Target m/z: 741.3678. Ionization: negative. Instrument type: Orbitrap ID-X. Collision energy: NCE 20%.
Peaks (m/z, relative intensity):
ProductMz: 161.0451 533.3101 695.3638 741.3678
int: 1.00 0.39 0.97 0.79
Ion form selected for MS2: [M+HCOO]-
From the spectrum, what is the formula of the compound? C36H56O13
Peak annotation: 695.3638 C36H55O13-; 533.3101 C30H45O8-; 161.0451 C6H9O5-
Chemical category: Lipids and lipid-like molecules > Steroids and steroid derivatives > Steroid lactones
NP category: Terpenoids > Steroids > Cardenolides
Substructures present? lactone, alcohol, methoxy, glycoside, steroid-type tetracycle
Write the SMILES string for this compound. C1(C2=CC(=O)OC2)CCC2(O)C3CCC4(O)CC(OC5CC(OC)C(OC6OC(CO)C(O)C(O)C6O)C(C)O5)CCC4(C)C3CCC12C
Identify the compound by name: Periplocin
Where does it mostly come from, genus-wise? Periploca
